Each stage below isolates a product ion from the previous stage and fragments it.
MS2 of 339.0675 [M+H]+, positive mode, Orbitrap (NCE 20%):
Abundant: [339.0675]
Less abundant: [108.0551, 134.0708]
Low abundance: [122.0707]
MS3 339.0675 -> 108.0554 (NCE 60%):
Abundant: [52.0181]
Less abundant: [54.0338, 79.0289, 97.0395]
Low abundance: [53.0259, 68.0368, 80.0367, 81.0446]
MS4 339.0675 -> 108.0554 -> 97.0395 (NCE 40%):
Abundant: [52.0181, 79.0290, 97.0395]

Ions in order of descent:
C14H16ClN4O2S+ -(C9H10ClNO2S)-> C5H6N3+
Based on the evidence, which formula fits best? C14H15ClN4O2S. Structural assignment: Cc1ccc(S(=O)(=O)NC2CN(c3cnccn3)C2)cc1Cl.
